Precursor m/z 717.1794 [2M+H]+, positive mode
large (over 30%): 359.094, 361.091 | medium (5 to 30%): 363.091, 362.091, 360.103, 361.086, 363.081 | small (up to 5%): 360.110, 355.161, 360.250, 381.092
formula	C16H20Cl2N2O3
instrument	Bruker timsTOF Pro 2
collision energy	20 eV
ccs	244.9
